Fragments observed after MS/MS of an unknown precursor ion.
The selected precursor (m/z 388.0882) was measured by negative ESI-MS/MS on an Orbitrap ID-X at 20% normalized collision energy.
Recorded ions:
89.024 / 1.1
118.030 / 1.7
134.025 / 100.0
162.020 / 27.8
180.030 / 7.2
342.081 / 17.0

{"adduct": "[M+HCOO]-", "neutral_mass": "343.0903", "fragments": "180.030 C8H6NO4-; 162.020 C8H4NO3-; 134.025 C7H4NO2-", "formula": "C14H17NO9", "smiles": "O=C1C(OC2OC(CO)C(O)C(O)C2O)Oc2ccccc2N1O", "name": "DIBOA beta-D-glucoside"}
